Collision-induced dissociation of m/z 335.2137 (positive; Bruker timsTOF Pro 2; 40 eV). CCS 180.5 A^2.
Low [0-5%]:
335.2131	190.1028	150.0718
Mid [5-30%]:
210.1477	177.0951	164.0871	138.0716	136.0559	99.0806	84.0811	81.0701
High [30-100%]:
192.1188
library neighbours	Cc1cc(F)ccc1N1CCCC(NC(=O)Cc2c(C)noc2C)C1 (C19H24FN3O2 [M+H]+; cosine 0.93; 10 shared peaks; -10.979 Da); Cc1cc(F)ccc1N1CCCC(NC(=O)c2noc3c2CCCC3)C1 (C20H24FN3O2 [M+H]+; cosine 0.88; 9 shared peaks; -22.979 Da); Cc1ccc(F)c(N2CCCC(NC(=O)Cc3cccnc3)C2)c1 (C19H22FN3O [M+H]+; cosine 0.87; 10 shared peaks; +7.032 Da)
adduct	[M+H]+
formula	C19H27FN2O2
fragments	210.1477 C12H20NO2+, 192.1188 C12H15FN+, 177.0951 C11H12FN+, 164.0871 C10H11FN+, 138.0716 C8H9FN+, 99.0806 C6H11O+, 84.0811 C5H10N+, 81.0701 C6H9+
diagnostic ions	84.0811 = tetrahydropyridinium (piperidine type)
smiles	Cc1cc(F)ccc1N1CCCC(NC(=O)C2(C)CCOCC2)C1
